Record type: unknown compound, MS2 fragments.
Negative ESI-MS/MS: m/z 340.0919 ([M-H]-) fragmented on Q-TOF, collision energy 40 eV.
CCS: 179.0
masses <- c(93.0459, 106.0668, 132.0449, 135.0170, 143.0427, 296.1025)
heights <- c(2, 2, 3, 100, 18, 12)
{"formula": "C15H14F3N3O3", "smiles": "CC(C(=O)Nc1cccc(CC(=O)O)c1)n1ccc(C(F)(F)F)n1", "name": "2-(3-{2-[3-(trifluoromethyl)-1H-pyrazol-1-yl]propanamido}phenyl)acetic acid"}
